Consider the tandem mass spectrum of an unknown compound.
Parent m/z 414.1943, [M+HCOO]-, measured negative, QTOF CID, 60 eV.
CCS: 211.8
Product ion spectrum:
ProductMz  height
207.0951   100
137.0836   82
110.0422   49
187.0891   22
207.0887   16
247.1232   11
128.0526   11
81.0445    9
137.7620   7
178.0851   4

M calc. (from [M+HCOO]-): 414.1943 - 44.9982 = 369.1961 Da
10 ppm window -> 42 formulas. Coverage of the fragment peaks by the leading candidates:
C20H24FN5O -1.1 ppm, 98%
C15H27N7O2S +3.8 ppm, 98%
C17H25F2N5O2 -4.2 ppm, 98%
C18H29FN3O2P -5.5 ppm, 98%
C20H27N5S -7.1 ppm, 98%
Fragment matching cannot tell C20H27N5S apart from C20H24FN5O; the correct formula is C20H24FN5O (-1.1 ppm, RDBE 11).
What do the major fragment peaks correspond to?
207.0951 C11H12FN2O-, loss of C10H13N3O2
137.0836 C6H9N4-, loss of C15H16FNO3
110.0422 C6H5FN-, loss of C15H20N4O3
81.0445 C4H5N2-, loss of C17H20FN3O3
Q: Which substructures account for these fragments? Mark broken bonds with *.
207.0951 *NC(=O)C1CCN(c2ccccc2F)C1
110.0422 *N(*)c1ccccc1F
Result: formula C20H24FN5O, SMILES O=C(NCc1nnc(C2CC2)n1C1CC1)C1CCN(c2ccccc2F)C1
Other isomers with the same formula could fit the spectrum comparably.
